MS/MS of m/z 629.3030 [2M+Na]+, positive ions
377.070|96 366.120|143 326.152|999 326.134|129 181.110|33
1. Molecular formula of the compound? C16H21N3O3
2. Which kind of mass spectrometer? Bruker timsTOF Pro 2
3. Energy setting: 20/40/60 eV combined
4. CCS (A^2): 242.6
